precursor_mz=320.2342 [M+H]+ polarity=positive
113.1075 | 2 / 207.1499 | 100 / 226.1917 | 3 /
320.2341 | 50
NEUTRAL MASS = 319.2260
CANDIDATE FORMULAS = C18H29N3O2 (+3.0 ppm), C15H33N3O2S (-7.6 ppm), C13H27F2N7 (-8.4 ppm); 10 CHNOPSFCl formulas within 10 ppm
FORMULA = C18H29N3O2
PRECURSOR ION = C18H30N3O2+
SMILES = C1CCN(C(=O)C(C)N2CCN(C(=O)C3CC=CC3)CC2)CC1
INSTRUMENT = Bruker timsTOF Pro 2
COLLISION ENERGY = 20 eV
CCS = 184.4
